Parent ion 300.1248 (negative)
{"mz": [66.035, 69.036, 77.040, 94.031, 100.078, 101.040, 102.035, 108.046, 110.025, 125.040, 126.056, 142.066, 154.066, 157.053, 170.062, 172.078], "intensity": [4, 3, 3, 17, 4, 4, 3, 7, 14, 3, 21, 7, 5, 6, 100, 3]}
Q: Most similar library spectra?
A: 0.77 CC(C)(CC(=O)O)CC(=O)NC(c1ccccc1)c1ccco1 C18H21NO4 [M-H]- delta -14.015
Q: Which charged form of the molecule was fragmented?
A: [M-H]-
Q: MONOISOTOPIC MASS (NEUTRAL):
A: 301.1314
Q: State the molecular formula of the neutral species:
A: C17H19NO4
Q: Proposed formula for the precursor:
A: C17H18NO4-
Q: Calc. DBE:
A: 9
Q: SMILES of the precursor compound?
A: CC(C)(CC(=O)NC(c1ccccc1)c1ccco1)C(=O)O
Q: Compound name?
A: 3-{[(furan-2-yl)(phenyl)methyl]carbamoyl}-2,2-dimethylpropanoic acid
Q: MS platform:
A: Bruker timsTOF Pro 2
Q: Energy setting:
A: 60 eV
